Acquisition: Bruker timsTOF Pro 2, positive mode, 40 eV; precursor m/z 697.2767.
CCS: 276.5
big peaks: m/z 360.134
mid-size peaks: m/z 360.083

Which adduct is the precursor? [2M+Na]+
What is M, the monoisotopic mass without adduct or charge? 337.1445
Neutral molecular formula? C18H24ClNO3
